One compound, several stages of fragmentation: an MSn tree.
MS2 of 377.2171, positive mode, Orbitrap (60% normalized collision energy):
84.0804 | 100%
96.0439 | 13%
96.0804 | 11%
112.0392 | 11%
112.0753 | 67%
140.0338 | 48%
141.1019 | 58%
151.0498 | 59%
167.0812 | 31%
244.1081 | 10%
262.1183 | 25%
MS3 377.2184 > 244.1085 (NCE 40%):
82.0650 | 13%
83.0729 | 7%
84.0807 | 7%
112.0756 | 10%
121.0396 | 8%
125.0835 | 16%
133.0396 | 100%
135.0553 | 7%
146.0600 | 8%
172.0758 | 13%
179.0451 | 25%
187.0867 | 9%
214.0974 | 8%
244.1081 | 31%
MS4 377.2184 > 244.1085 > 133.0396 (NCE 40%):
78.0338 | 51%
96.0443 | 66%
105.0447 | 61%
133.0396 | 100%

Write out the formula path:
C19H29N4O4+ -(C6H15NO2)-> C13H14N3O2+ -(C6H9NO)-> C7H5N2O+
What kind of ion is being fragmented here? [M+H]+. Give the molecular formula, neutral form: C19H28N4O4. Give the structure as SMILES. CC1CN(CC2CCCN2C(=O)CNC(=O)c2ncccc2O)CC(C)O1.
